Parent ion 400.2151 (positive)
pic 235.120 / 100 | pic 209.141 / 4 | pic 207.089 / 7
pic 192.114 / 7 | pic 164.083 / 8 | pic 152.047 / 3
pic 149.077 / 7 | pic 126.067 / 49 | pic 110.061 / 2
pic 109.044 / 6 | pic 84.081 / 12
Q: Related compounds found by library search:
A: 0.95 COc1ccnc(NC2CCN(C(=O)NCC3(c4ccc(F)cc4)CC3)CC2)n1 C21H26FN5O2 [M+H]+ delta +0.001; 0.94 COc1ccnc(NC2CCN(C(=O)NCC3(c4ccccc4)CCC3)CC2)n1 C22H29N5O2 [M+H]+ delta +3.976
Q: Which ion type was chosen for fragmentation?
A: [M+H]+
Q: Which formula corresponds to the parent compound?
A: C21H26FN5O2
Q: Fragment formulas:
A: 235.120 C11H15N4O2+; 207.089 C9H11N4O2+; 84.081 C5H10N+
Q: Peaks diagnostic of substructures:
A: 109.044 = fluorobenzyl, 84.081 = tetrahydropyridinium (piperidine type)
Q: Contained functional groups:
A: methoxy, urea, benzene ring, piperidine, pyrimidine, aryl fluoride
Q: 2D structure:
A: COc1ccnc(NC2CCN(C(=O)NCC3(c4cccc(F)c4)CC3)CC2)n1
Q: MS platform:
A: Bruker timsTOF Pro 2
Q: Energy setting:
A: 40 eV
Q: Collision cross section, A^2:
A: 186.2
